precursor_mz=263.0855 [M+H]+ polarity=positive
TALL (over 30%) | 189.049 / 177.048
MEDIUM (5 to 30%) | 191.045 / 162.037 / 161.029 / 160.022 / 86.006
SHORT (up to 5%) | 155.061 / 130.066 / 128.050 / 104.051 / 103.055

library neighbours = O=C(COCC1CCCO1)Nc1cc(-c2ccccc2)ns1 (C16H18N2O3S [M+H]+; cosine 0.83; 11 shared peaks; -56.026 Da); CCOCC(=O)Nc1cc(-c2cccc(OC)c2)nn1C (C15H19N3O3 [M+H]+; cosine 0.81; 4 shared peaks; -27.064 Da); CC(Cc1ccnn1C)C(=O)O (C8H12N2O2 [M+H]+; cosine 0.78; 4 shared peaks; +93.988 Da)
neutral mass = 262.0776
formula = C13H14N2O2S
precursor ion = C13H15N2O2S+
fragments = 189.049 C10H9N2S+; 177.048 C9H9N2S+; 162.037 C9H8NS+
smiles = CCOCC(=O)Nc1cc(-c2ccccc2)ns1
name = 2-ethoxy-N-(3-phenyl-1,2-thiazol-5-yl)acetamide
instrument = Bruker timsTOF Pro 2
collision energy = 40 eV
ccs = 159.8
